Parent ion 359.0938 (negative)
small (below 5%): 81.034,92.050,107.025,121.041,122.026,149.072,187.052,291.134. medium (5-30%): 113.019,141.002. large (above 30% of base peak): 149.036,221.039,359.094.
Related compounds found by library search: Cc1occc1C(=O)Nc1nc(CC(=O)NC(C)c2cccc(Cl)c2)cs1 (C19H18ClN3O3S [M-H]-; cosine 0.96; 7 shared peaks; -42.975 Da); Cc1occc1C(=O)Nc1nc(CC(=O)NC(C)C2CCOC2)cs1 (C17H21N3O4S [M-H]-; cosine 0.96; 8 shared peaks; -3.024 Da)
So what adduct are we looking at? [M-H]-
Which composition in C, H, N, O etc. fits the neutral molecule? C15H16N6O3S
Peak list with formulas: 221.039 C10H9N2O2S-; 113.019 C4H5N2S-
Anyone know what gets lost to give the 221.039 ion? C5H6N4O
Give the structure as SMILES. Cc1occc1C(=O)Nc1nc(CC(=O)NCCn2ccnn2)cs1
Which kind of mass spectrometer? Bruker timsTOF Pro 2
CE: 20/40/60 eV combined
CCS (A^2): 181.7
